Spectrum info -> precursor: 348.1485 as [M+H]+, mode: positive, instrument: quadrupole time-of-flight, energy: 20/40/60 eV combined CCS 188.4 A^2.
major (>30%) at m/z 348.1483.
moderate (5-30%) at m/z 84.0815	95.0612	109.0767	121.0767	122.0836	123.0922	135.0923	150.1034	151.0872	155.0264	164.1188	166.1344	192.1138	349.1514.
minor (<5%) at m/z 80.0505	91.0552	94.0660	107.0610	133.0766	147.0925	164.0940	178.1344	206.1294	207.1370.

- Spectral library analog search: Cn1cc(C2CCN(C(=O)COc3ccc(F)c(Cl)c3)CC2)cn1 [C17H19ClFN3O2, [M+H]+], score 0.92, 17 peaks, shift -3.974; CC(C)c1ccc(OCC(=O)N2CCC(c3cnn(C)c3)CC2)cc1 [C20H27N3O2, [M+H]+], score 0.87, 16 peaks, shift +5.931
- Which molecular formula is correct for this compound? C18H22ClN3O2
- Write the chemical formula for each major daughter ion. 164.1188 C9H14N3+; 121.0767 C7H9N2+; 109.0767 C6H9N2+
- Please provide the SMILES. Cc1ccc(Cl)c(OCC(=O)N2CCC(c3cnn(C)c3)CC2)c1
- What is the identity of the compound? 2-(2-chloro-5-methylphenoxy)-1-[4-(1-methyl-1H-pyrazol-4-yl)piperidin-1-yl]ethan-1-one
